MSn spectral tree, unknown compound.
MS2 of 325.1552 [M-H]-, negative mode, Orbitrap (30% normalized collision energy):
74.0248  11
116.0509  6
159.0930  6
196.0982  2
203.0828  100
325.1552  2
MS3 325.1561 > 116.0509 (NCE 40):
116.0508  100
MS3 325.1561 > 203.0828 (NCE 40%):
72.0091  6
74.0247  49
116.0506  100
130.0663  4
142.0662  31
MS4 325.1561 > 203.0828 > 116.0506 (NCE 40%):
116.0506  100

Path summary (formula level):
C19H21N2O3- -(C11H15NO3)-> C8H6N-
C19H21N2O3- -(C8H10O)-> C11H11N2O2- -(C3H5NO2)-> C8H6N-
{"formula": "C19H22N2O3", "smiles": "O=C(CC1=CCCCC1)NC(Cc1c[nH]c2ccccc12)C(=O)O"}
